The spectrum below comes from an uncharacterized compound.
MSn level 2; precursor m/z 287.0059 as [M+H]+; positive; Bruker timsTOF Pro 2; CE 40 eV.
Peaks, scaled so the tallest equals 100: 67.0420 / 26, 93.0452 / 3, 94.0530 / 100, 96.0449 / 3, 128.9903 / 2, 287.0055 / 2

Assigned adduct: [M+H]+. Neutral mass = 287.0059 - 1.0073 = 285.9986 Da.
60 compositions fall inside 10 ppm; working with C11H8ClFN2O2S (+2.5 ppm; RDBE 8).
Fragment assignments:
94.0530 C5H6N2+, loss of C6H3ClFO2S
93.0452 C5H5N2+, loss of C6H4ClFO2S
Structural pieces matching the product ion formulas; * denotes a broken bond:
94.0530 *Nc1ccncc1
93.0452 *Nc1ccncc1
All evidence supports C11H8ClFN2O2S with the connectivity O=S(=O)(Nc1ccncc1)c1cc(F)cc(Cl)c1.
